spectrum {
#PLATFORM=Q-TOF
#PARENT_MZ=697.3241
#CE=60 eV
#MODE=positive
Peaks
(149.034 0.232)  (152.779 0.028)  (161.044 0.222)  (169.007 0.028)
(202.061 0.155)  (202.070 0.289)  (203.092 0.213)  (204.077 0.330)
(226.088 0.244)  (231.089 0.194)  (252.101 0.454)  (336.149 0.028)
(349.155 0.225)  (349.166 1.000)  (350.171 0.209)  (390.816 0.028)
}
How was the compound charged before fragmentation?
[2M+H]+
Exact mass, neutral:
348.1586
Molecular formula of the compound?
C20H20N4O2
Molecular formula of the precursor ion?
C40H41N8O4+
Fragment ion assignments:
349.166 C20H21N4O2+, 252.101 C16H14NO2+, 204.077 C10H10N3O2+
Anyone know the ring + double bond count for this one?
13
Output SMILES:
Cc1ccc(C2CC2NC(=O)c2ccc(=O)n(-c3cnn(C)c3)c2)cc1
